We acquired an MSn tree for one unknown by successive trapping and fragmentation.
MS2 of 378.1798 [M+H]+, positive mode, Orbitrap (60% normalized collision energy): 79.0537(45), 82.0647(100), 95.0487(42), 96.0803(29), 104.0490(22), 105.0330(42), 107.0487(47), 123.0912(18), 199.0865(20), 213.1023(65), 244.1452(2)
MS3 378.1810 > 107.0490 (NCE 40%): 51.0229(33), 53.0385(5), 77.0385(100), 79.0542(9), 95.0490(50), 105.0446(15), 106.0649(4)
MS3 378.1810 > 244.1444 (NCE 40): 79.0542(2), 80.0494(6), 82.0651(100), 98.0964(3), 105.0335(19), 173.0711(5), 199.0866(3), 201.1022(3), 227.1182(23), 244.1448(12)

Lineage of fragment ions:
C22H24N3O3+ -(C15H17N3O2)-> C7H7O+
C22H24N3O3+ -(C8H6O2)-> C14H18N3O+
- Formula: C22H23N3O3
- What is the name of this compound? 2-PHENOXY-1-{4-[(5-PHENYL-1,3,4-OXADIAZOL-2-YL)METHYL]PIPERIDIN-1-YL}ETHAN-1-ONE
- Identify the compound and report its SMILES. O=C(COc1ccccc1)N1CCC(Cc2nnc(-c3ccccc3)o2)CC1
